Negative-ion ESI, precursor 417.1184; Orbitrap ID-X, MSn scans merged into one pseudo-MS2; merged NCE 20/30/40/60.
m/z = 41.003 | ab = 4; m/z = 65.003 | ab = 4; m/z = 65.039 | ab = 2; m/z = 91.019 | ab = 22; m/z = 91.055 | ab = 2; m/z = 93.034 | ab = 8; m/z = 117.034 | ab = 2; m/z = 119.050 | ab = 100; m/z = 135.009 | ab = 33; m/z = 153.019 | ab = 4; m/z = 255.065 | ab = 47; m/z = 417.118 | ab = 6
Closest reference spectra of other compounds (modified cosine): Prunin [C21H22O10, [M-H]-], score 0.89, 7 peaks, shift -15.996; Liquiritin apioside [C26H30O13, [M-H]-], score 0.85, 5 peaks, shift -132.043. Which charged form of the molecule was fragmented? [M-H]-. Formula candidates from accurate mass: C21H22O9 (-1.7 ppm), C12H24F2N6O4S2 (-2.8 ppm), C16H24FN4O4PS (+4.0 ppm); 111 CHNOPSFCl formulas within 5 ppm. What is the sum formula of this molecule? C21H22O9. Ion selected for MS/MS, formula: C21H21O9-. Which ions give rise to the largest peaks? 255.065 C15H11O4-, 135.009 C7H3O3-, 119.050 C8H7O-, 93.034 C6H5O-, 91.019 C6H3O-, 65.003 C4HO-, 41.003 C2HO-. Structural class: Flavonoids / Flavonoid glycosides. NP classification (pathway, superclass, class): Shikimates and Phenylpropanoids / Flavonoids. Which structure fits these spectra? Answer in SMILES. O=C1CC(c2ccc(OC3OC(CO)C(O)C(O)C3O)cc2)Oc2cc(O)ccc21. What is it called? Liquiritin.
